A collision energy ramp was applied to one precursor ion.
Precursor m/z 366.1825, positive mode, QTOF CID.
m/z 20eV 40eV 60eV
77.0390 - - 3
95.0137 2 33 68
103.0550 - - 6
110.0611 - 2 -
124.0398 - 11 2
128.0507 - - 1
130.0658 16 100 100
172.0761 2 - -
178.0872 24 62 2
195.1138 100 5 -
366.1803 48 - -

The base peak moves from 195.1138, C10H15N2O2+, at the lowest energy to 130.0658, C9H8N+, at the highest.
{"adduct": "[M+H]+", "fragments": "195.1138 C10H15N2O2+, 178.0872 C10H12NO2+, 130.0658 C9H8N+, 124.0398 C6H6NO2+, 95.0137 C5H3O2+", "formula": "C21H23N3O3", "smiles": "O=C(CCc1c[nH]c2ccccc12)NC1CCN(C(=O)c2ccco2)CC1"}
